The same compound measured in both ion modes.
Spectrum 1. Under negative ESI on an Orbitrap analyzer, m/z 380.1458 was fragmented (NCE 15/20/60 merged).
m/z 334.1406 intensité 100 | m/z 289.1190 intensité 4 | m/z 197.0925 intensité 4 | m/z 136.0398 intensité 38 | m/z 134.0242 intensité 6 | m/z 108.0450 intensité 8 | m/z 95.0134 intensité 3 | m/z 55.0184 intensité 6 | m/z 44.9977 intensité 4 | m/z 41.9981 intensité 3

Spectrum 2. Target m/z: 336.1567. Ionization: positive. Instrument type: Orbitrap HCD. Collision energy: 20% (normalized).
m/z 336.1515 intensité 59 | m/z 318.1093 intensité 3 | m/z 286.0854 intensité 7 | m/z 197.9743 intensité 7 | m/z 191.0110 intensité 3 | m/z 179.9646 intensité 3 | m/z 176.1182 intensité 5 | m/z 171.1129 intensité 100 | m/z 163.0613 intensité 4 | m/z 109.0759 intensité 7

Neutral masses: 335.1476 from 380.1458 as [M+HCOO]-, 335.1494 from 336.1567 as [M+H]+.
Deduce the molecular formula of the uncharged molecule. C16H21N3O5. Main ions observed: from the [M+HCOO]- precursor, 334.1406 C16H20N3O5-, 136.0398 C7H6NO2-, 134.0242 C7H4NO2-, 108.0450 C6H6NO-, 55.0184 C3H3O-. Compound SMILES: CC(C(=O)Nc1ccc2c(c1)OCO2)N1CCCC(O)(C(N)=O)C1.
